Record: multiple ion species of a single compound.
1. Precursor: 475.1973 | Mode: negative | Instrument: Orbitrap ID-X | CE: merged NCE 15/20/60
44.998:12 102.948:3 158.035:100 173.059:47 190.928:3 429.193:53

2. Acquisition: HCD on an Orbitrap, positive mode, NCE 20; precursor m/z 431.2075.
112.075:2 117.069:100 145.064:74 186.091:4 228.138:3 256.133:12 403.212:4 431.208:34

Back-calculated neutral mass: 430.1991 from 475.1973 as [M+HCOO]-; 430.2002 from 431.2075 as [M+H]+.
Question: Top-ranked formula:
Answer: C25H26N4O3
Question: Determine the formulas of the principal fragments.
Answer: from the [M+H]+ precursor, 403.212 C24H27N4O2+, 186.091 C12H12NO+, 145.064 C10H9O+, 117.069 C9H9+
Question: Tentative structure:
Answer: CC(=O)Nc1ccc(-c2noc(C3CCN(C(=O)C4(c5ccccc5)CC4)CC3)n2)cc1
Question: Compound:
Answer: N-(4-{5-[1-(1-PHENYLCYCLOPROPANECARBONYL)PIPERIDIN-4-YL]-1,2,4-OXADIAZOL-3-YL}PHENYL)ACETAMIDE
